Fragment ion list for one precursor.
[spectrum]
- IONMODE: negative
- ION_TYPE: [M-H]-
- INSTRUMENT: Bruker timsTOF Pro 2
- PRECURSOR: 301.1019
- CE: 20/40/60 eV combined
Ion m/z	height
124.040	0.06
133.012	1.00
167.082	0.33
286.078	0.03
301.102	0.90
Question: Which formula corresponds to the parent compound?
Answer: C16H18N2O2S
Question: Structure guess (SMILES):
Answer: CC(NC(=O)C1CCNC(=O)C1)c1cc2ccccc2s1
